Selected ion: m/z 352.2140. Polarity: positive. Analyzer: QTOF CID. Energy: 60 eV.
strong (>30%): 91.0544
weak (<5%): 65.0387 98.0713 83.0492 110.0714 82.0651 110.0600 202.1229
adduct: [M+H]+
formula: C20H25N5O
fragments: 98.0713 C4H8N3+, 91.0544 C7H7+, 65.0387 C5H5+
diagnostic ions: 91.0544 = benzyl/tropylium
smiles: N#CCCn1nc(NC(=O)C2CN(Cc3ccccc3)CC2C)cc1C
